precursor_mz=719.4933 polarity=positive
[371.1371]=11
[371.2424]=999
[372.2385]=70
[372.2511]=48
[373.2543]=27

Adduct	[2M+Na]+
Neutral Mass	348.2525
Formula	C19H32N4O2
Precursor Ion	C38H64N8NaO4+
Instrument	Bruker timsTOF Pro 2
Collision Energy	60 eV
Ccs	267.0
